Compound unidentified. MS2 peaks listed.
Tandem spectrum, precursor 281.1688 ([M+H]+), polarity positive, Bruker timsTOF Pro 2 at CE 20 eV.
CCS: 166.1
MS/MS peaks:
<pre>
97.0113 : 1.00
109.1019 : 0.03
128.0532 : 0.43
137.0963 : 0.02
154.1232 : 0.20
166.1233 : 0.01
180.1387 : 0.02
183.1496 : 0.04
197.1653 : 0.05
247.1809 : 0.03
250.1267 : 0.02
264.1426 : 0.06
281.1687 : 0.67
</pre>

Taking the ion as [M+H]+, the neutral mass is 281.1688 - 1.0073 = 280.1615 Da.
Filtering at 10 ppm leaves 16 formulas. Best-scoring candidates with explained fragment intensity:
C12H25FN2O2S -2.0 ppm, 42%
C15H24N2OS +2.1 ppm, 100%
C12H22F2N2O3 +6.0 ppm, 17%
C8H21FN8S +7.6 ppm, 76%
Final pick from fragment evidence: C15H24N2OS, at +2.1 ppm, RDBE 5.
What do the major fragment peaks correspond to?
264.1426 C15H22NOS+, loss of ammonia (H3N)
197.1653 C11H21N2O+, loss of C4H4S
183.1496 C10H19N2O+, loss of C5H6S
154.1232 C9H16NO+, loss of C6H9NS
128.0532 C6H10NS+, loss of C9H15NO
97.0113 C5H5S+, loss of C10H20N2O
Which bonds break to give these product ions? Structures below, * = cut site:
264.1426 *C1CCCCCCC1C(=O)N(C)Cc1cccs1
197.1653 *CN(C)C(=O)C1CCCCCCC1N
183.1496 *N(C)C(=O)C1CCCCCCC1N
154.1232 *C(=O)C1CCCCCCC1N
So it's CN(Cc1cccs1)C(=O)C1CCCCCCC1N, which fits C15H24N2OS.
